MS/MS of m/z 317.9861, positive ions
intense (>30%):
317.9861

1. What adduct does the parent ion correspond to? [M+H]+
2. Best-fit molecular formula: C11H9Cl2N3O2S
3. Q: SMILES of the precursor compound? NS(=O)(=O)c1cnccc1Nc1ccc(Cl)c(Cl)c1
4. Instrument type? Orbitrap ID-X
5. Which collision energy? NCE 20%
